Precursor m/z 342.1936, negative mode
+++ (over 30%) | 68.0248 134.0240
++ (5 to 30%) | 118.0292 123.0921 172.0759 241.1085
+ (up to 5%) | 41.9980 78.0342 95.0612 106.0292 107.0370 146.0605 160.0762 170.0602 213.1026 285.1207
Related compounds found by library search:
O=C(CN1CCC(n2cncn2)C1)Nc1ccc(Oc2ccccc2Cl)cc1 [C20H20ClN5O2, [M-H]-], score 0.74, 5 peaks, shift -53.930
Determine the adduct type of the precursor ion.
[M-H]-
What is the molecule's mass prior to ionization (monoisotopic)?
343.2008
Determine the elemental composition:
C18H25N5O2
Enter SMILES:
CCCCOc1ccc(NC(=O)N2CCC(n3ccnn3)CC2)cc1
Instrument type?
Orbitrap ID-X
Which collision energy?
60% (normalized)
